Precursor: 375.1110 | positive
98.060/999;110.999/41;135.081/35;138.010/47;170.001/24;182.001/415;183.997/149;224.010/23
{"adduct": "[M+H]+", "candidate_formulas": "C19H19ClN2O4 (+1.0 ppm), C9H16F6N4O5 (+3.3 ppm), C11H16FN8O4P (+5.6 ppm), C15H20F5O3P (-8.8 ppm), C19H18O8 (+9.5 ppm); 143 CHNOPSFCl formulas within 10 ppm", "formula": "C19H19ClN2O4", "precursor_ion": "C19H20ClN2O4+", "smiles": "Cc1ccc(OCCNC(=O)CCn2c(=O)oc3cc(Cl)ccc32)cc1", "instrument": "Bruker timsTOF Pro 2", "collision_energy": "40 eV", "ccs": "192.7"}
